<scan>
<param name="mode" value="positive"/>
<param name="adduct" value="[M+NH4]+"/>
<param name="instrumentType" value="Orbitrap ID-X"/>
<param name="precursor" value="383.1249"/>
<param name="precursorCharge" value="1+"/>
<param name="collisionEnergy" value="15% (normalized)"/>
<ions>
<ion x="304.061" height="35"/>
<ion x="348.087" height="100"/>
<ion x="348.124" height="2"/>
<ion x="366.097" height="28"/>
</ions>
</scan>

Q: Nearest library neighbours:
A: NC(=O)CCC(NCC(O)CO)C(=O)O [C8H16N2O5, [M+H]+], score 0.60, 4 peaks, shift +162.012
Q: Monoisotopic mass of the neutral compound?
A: 365.0909
Q: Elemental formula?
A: C15H18F3NO4S
Q: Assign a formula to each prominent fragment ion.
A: 366.097 C15H19F3NO4S+, 348.087 C15H17F3NO3S+, 304.061 C13H13F3NO2S+
